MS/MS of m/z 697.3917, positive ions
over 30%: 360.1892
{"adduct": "[2M+Na]+", "formula": "C17H27N3O4", "smiles": "Cc1nn(C)c(C)c1OCC(=O)N1CCOCC1C1CCCC1O", "name": "1-[3-(2-hydroxycyclopentyl)morpholin-4-yl]-2-[(1,3,5-trimethyl-1H-pyrazol-4-yl)oxy]ethan-1-one", "instrument": "Bruker timsTOF Pro 2", "collision_energy": "20/40/60 eV combined", "ccs": "248.2"}
